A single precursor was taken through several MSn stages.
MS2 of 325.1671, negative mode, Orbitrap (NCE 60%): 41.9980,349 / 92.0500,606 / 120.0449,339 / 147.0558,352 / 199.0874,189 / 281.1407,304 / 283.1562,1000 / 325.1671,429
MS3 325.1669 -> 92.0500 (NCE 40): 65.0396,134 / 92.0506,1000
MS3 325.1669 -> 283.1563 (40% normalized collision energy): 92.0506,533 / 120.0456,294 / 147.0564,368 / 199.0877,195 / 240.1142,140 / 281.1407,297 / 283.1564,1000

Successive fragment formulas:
C18H21N4O2- -(C12H15N3O2)-> C6H6N-
C18H21N4O2- -(C2H2O)-> C16H19N4O-
Adduct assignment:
[M-H]-
Provide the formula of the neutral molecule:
C18H22N4O2
Best-matching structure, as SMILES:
CC(=O)Nc1ccc(C(=O)N2CCCC(c3cnn(C)c3)C2)cc1
